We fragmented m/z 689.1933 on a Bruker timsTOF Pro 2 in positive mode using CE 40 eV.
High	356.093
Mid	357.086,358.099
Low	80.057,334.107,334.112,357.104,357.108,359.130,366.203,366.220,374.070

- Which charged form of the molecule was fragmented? [2M+Na]+
- Neutral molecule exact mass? 333.1035
- Elemental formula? C17H19NO4S
- Precursor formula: C34H38N2NaO8S2+
- Any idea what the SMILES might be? CC1C(c2ccccc2)CCN1C(=O)c1ccc(S(C)(=O)=O)o1
